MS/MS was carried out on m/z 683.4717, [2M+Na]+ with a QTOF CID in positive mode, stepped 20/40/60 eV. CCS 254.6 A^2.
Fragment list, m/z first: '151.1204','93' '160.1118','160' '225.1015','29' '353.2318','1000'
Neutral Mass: 330.2420
Precursor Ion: C38H60N8NaO2+
Formula: C19H30N4O
Rdbe: 7
Groups: tertiary amine, aniline nitrogen, urea, benzene ring, piperidine, pyrrolidine
Smiles: CN(C)C1CCCN(C(=O)NCc2ccccc2N2CCCC2)C1
Name: 3-(dimethylamino)-N-{[2-(pyrrolidin-1-yl)phenyl]methyl}piperidine-1-carboxamide
